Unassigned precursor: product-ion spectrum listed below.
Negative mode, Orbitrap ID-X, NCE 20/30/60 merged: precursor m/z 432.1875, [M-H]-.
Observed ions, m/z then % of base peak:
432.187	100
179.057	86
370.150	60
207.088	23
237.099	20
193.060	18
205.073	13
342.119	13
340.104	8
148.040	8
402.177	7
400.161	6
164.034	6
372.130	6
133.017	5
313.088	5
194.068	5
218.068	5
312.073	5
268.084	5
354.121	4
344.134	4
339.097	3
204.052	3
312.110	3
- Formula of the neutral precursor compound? C20H27N5O6
- Translate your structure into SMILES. COCCn1c(NC(CO)c2ccc(OC)c(OC)c2)nc2c1c(=O)n(C)c(=O)n2C
- Record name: Sdz mks 492
